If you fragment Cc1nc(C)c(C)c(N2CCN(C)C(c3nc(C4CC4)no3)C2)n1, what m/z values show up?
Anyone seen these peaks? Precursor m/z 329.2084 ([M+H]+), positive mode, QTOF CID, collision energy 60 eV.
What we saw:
[68.0505: 0.07 C4H6N+, 80.0504: 0.07 C5H6N+, 82.0661: 0.28 C5H8N+, 97.0767: 0.07 C5H9N2+, 109.0767: 0.20 C6H9N2+, 121.0766: 0.14 C7H9N2+, 122.0846: 0.05 C7H10N2+, 123.0923: 0.10 C7H11N2+, 137.1077: 0.05, 138.1033: 0.22 C7H12N3+, 148.0878: 0.16 C8H10N3+, 150.1034: 1.00 C8H12N3+, 160.0886: 0.06 C9H10N3+, 162.1033: 0.29 C9H12N3+, 164.1190: 0.09 C9H14N3+, 191.1297: 0.07 C10H15N4+]
CCS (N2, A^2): 174.6
